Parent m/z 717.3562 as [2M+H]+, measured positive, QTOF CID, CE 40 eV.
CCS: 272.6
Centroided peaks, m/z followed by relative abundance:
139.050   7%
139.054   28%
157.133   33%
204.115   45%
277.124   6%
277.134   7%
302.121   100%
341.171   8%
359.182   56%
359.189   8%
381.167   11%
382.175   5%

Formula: C17H22N6O3. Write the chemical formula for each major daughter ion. 359.182 C17H23N6O3+; 204.115 C11H14N3O+; 139.050 C6H7N2O2+. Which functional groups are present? amide; lactam; methoxy; pyrazole. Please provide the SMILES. COc1cc(C(=O)NC2CC(=O)N(C3CC3)C2c2ccnn2C)nn1C.
